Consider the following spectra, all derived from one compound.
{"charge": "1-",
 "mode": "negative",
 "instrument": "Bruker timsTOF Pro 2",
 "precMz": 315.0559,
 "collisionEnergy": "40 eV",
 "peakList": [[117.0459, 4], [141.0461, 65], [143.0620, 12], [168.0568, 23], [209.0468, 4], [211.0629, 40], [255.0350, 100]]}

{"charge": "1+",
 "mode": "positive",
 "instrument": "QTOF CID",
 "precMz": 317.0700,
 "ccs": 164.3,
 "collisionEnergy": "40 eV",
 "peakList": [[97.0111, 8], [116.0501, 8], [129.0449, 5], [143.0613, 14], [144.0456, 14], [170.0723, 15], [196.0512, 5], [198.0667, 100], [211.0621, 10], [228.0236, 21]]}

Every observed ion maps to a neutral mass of 316.0632 from 315.0559 as [M-H]-; 316.0627 from 317.0700 as [M+H]+.
Formula: C14H12N4O3S
Fragments: from the [M+H]+ precursor, 228.0236 C11H6N3OS+; 211.0621 C11H7N4O+; 196.0512 C11H6N3O+
Smiles: COC(=O)CSc1nc2c(cnn2-c2ccccc2)c(=O)[nH]1
Name: methyl 2-({4-oxo-1-phenyl-1H,4H,5H-pyrazolo[3,4-d]pyrimidin-6-yl}sulfanyl)acetate
